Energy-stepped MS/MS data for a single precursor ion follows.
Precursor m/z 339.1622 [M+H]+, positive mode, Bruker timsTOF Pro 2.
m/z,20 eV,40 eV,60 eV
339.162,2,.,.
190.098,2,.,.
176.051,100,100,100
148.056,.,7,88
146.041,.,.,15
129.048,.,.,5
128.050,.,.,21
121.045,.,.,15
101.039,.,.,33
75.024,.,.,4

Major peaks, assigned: 176.051 C10H7FNO+; 148.056 C9H7FN+; 146.041 C9H5FN+; 128.050 C9H6N+. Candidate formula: C19H19FN4O. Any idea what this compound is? 5-fluoro-1-methyl-3-[4-(pyrimidin-4-yl)piperidine-1-carbonyl]-1H-indole. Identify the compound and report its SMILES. c1cncnc1C1CCN(C(=O)c2cn(C)c3ccc(F)cc23)CC1.
